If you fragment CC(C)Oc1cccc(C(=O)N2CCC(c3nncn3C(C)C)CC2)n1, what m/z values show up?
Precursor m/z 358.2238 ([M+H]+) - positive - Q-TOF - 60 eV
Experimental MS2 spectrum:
{"mz_values": [66.034, 82.066, 94.029, 122.024, 136.088, 151.098, 153.114],
 "intensity_values": [10, 3, 100, 11, 4, 10, 26],
 "annotation": ["C4H4N+", "C5H8N+", "C5H4NO+", "C6H4NO2+", "C7H10N3+", "C7H11N4+", "C7H13N4+"]}
